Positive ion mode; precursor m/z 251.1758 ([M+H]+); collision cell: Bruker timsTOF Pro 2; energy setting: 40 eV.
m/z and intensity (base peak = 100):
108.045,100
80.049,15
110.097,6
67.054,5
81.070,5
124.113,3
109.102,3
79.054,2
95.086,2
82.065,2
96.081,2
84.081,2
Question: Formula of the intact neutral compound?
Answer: C14H22N2O2
Question: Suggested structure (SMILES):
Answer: CC(CO)C1CCN(C(=O)c2cccn2C)CC1
Question: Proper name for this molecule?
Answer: 2-[1-(1-methyl-1H-pyrrole-2-carbonyl)piperidin-4-yl]propan-1-ol
